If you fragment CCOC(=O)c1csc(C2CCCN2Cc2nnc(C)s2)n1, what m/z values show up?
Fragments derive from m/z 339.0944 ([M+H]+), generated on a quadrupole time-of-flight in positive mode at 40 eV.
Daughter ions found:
strong (>30%): 82.0657 182.0750
medium (5-30%): 113.0174 182.0276 193.0438 210.0588 239.0854
weak (<5%): 111.9854 121.0763 158.0275 164.0173 211.0558
